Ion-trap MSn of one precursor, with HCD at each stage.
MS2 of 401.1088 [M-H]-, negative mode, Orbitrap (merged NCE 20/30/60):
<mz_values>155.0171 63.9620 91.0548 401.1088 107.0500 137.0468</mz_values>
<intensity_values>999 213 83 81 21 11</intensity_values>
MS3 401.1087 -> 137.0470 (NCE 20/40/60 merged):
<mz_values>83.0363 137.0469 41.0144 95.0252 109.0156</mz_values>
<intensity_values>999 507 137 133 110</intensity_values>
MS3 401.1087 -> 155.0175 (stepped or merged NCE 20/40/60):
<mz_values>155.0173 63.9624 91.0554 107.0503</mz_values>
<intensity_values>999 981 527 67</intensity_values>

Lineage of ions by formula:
C19H18FN4O3S- -(C14H13FO2S)-> C5H5N4O-
C19H18FN4O3S- -(C12H11FN4O)-> C7H7O2S-
1. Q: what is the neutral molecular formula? C19H19FN4O3S
2. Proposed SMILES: Cc1ccc(S(=O)(=O)CCC(=O)Nc2ncn(Cc3cccc(F)c3)n2)cc1
